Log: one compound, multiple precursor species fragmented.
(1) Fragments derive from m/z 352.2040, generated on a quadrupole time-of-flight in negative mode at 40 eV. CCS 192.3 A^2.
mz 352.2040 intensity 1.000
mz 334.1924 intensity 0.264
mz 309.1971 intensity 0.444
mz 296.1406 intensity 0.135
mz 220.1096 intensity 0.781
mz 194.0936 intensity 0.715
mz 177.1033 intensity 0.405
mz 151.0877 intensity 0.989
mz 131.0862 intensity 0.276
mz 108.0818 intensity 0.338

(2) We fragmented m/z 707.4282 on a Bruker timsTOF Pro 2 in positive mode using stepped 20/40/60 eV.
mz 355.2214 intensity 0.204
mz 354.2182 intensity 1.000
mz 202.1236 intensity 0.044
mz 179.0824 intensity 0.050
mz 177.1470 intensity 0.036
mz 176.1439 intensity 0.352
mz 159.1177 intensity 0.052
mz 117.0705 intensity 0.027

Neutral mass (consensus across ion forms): 353.2113 from 352.2040 as [M-H]-; 353.2105 from 707.4282 as [2M+H]+
Which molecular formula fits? C21H27N3O2
Can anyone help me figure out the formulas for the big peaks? from the [2M+H]+ precursor, 354.2182 C21H28N3O2+; 202.1236 C13H16NO+; 179.0824 C9H11N2O2+; 176.1439 C12H18N+; 159.1177 C12H15+
Write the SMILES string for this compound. CCc1c(C(=O)N2C(C)CC(c3ccccc3)C2C)[nH]c(C)c1C(N)=O
Best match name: 5-(2,5-dimethyl-3-phenylpyrrolidine-1-carbonyl)-4-ethyl-2-methyl-1H-pyrrole-3-carboxamide
